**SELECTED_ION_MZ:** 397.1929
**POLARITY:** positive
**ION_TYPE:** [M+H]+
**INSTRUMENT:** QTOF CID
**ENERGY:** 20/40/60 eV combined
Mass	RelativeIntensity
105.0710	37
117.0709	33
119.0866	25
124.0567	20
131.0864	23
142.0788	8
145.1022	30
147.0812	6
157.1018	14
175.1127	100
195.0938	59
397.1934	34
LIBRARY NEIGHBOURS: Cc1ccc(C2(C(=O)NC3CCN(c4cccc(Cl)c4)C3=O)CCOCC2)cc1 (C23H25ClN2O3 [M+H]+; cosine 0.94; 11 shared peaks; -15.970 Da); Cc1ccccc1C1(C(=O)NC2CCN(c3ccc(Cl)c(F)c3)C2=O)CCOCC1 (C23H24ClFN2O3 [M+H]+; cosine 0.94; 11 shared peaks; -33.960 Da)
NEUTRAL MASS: 396.1849
FORMULA: C23H25FN2O3
GROUPS: amide, lactam, benzene ring, aryl fluoride
SMILES: C(=O)(NC1CCN(c2ccccc2F)C1=O)C1(c2ccc(C)cc2)CCOCC1
